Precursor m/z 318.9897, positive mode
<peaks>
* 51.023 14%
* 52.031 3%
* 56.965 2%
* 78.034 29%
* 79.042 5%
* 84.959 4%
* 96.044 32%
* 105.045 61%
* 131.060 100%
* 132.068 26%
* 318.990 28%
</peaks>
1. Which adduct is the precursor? [M+H]+
2. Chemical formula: C14H11BrN2S
3. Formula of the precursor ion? C14H12BrN2S+
4. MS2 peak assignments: 132.068 C8H8N2+, 131.060 C8H7N2+
5. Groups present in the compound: thioether; benzene ring; pyridine; imidazole; aryl bromide
6. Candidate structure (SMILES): Brc1ccc(SCc2cn3ccccc3n2)cc1
7. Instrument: Orbitrap ID-X, MSn scans merged into one pseudo-MS2
8. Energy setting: NCE 20/30/40/60 merged
